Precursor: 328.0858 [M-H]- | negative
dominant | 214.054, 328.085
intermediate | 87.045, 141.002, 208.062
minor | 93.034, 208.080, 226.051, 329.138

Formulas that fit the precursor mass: C17H16ClN3O2 (-0.1 ppm), C14H19NO6S (-0.7 ppm), C13H14F3N5S (+2.7 ppm), C14H17ClFN3O3 (-3.6 ppm), C10H12F5N5O2 (+6.0 ppm); 60 CHNOPSFCl formulas within 10 ppm
Which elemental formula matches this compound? C14H19NO6S
Structure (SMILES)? O(CC(C)NS(=O)(=O)c1cccc(C(=O)O)c1)C1CCOC1
Which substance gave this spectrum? 3-{[1-(oxolan-3-yloxy)propan-2-yl]sulfamoyl}benzoic acid
Instrument: Bruker timsTOF Pro 2
Energy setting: 20 eV
CCS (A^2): 191.7
